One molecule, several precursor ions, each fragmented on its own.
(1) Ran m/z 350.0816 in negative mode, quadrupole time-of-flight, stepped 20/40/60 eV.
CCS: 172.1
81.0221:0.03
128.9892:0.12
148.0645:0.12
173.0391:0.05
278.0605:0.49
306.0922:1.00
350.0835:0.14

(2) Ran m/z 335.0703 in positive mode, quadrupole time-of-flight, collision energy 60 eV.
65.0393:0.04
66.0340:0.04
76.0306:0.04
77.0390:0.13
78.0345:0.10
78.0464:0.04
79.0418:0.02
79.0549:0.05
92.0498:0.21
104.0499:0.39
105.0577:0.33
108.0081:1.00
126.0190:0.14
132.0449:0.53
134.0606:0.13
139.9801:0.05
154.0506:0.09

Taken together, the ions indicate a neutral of 351.0889 from 350.0816 as [M-H]-; 351.0896 from 335.0703 as [M+H-NH3]+.
FORMULA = C15H17N3O5S
FRAGMENTS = from the [M+H-NH3]+ precursor, 132.0449 C8H6NO+, 108.0081 C5H2NO2+, 105.0577 C7H7N+, 104.0499 C7H6N+, 92.0498 C6H6N+
SMILES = CCn1cc(S(=O)(=O)N(C)c2ccc(C(N)=O)cc2)cc1C(=O)O
